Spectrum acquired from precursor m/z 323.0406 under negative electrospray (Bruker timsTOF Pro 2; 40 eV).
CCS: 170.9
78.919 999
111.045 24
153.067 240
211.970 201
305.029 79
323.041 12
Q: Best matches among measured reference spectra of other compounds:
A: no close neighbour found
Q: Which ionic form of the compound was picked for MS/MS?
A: [M-H]-
Q: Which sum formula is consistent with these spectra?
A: C14H17BrN2O2
Q: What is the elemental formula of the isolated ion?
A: C14H16BrN2O2-
Q: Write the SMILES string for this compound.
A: Cc1cc(Br)cc(C(=O)NC2CCCC2C(N)=O)c1
